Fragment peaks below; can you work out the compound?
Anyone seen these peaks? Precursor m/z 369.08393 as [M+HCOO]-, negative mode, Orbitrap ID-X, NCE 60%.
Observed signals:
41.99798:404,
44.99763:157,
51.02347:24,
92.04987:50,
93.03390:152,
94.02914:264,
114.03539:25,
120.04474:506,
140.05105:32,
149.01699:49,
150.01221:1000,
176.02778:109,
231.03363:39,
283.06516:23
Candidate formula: C14H14F2N4OS. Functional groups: amide; aniline nitrogen; thiophene; pyrimidine. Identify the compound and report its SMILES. O=C(NC1CN(c2ncnc3ccsc23)C1)C1CC(F)(F)C1.
